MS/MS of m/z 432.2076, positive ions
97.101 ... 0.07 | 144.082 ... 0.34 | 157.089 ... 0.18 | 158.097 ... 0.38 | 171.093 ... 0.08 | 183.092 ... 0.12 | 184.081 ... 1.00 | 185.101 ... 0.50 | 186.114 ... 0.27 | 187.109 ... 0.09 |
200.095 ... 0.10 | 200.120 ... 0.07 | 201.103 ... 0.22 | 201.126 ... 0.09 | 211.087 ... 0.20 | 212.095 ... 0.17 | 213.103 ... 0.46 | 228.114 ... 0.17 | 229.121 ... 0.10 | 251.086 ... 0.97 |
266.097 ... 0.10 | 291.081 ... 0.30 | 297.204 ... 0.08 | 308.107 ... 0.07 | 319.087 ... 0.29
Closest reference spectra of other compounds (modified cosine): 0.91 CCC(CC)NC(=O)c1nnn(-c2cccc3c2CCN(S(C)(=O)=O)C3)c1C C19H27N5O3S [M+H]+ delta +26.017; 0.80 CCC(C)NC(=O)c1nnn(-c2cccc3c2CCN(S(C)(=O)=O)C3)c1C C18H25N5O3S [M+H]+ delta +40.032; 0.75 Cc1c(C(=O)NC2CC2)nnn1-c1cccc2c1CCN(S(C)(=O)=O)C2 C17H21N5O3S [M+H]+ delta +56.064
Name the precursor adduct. [M+H]+
Which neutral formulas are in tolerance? C21H29N5O3S (+2.8 ppm), C15H29ClF3N7O2 (-4.7 ppm), C14H34N5O6PS (+8.3 ppm); 121 CHNOPSFCl formulas within 10 ppm
Formula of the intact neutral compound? C21H29N5O3S
If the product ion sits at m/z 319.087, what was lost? C7H15N
Proposed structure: Cc1c(C(=O)NC2CCC(C)CC2)nnn1-c1cccc2c1CCN(S(C)(=O)=O)C2
Which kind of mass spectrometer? Bruker timsTOF Pro 2
Energy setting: 40 eV
CCS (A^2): 210.7
